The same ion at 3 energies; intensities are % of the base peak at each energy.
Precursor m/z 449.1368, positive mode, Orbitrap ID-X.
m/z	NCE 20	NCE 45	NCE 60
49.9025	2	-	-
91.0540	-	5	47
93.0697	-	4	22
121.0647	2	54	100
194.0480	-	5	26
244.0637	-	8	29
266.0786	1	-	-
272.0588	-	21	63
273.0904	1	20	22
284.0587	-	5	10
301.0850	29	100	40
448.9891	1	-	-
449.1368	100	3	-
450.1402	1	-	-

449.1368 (C24H22ClN4O3+) is most intense at low collision energy but is overtaken by 121.0647 (C8H9O+) at high collision energy.
- What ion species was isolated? [M+H]+
- Formula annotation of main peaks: 301.0850 C15H14ClN4O+, 273.0904 C14H14ClN4+, 272.0588 C14H11ClN3O+, 244.0637 C13H11ClN3+, 121.0647 C8H9O+, 93.0697 C7H9+, 91.0540 C7H7+
- Composition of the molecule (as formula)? C24H21ClN4O3
- Top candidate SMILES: COc1ccccc1CC(=O)N1CCc2c(nc3cc(-c4ccccc4Cl)[nH]n3c2=O)C1
